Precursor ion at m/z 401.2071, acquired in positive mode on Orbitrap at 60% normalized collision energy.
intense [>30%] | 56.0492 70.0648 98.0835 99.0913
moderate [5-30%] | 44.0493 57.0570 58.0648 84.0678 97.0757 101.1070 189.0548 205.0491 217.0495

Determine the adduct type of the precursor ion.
[M+H]+
Neutral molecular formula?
C22H28N2O5
Annotated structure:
C1CN(C)CCN1C(=O)COc1cc2c(c3oc(=O)cc(C)c13)CCC(C)(C)O2
